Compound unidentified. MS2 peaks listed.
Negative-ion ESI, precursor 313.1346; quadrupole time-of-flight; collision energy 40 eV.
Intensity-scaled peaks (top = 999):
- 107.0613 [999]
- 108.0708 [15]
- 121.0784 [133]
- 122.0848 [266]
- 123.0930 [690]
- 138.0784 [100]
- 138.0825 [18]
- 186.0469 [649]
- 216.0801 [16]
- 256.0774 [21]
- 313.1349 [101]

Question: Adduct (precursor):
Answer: [M-H]-
Question: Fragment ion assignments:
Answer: 186.0469 C7H10N2O2S-; 123.0930 C7H11N2-; 122.0848 C7H10N2-; 121.0784 C7H9N2-; 107.0613 C6H7N2-
Question: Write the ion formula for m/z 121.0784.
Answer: C7H9N2-
Question: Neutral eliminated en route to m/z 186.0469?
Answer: C6H11N2O
Question: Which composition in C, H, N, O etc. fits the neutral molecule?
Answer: C13H22N4O3S
Question: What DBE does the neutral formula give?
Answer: 5
Question: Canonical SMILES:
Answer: CC(C)(C)c1[nH]ncc1S(=O)(=O)N(C)CC(=O)NC1CC1
Question: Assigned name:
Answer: N-cyclopropyl-2-(N-methyl-5-tert-butyl-1H-pyrazole-4-sulfonamido)acetamide
